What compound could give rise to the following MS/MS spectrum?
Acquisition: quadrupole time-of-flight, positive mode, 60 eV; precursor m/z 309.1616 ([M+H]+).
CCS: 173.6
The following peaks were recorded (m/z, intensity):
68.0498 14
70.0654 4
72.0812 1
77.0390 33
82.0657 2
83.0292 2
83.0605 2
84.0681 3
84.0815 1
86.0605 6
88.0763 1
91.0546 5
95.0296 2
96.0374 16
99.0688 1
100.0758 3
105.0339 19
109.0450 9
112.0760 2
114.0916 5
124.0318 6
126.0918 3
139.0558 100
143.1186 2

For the [M+H]+ case the neutral comes to 309.1616 - 1.0073 = 308.1543 Da.
At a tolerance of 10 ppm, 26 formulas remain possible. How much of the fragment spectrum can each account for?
C16H21FN2O3 +2.3 ppm, 99%
C9H18F2N8O2 +7.3 ppm, 91%
C11H19F3N6O -9.5 ppm, 91%
Given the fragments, C16H21FN2O3 is the most plausible formula (+2.3 ppm; RDBE 7).
Can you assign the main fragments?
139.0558 C8H8FO+, loss of C8H14N2O2
124.0318 C7H5FO+, loss of C9H17N2O2
109.0450 C7H6F+, loss of C9H16N2O3; fluorobenzyl
105.0339 C7H5O+, loss of C9H17FN2O2
96.0374 C6H5F+, loss of C10H17N2O3
77.0390 C6H5+, loss of C10H17FN2O3; phenyl
68.0498 C4H6N+, loss of C12H16FNO3
Explained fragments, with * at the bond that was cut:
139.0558 *Cc1ccc(OC)c(F)c1
124.0318 *c1ccc(OC)c(F)c1
109.0450 *Cc1ccc(*)c(F)c1
105.0339 *c1ccc(OC)c(*)c1
The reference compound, COc1ccc(CC(=O)N2CC3OCCN(C)C3C2)cc1F, has the formula C16H21FN2O3.
